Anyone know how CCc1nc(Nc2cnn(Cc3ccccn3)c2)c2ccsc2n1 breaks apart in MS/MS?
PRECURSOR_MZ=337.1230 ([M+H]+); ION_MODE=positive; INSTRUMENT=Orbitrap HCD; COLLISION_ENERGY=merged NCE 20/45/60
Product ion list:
93.0571 [9] [C6H7N+] / 110.0599 [21] / 131.0603 [10] / 158.0711 [14] [C9H8N3+] / 163.0324 [26] [C8H7N2S+] / 164.0401 [47] [C8H8N2S+] / 190.0307 [23] / 192.0590 [15] / 217.0543 [9] / 219.0700 [12] / 245.0730 [21] [C11H11N5S+] / 337.1228 [100] [C17H17N6S+].
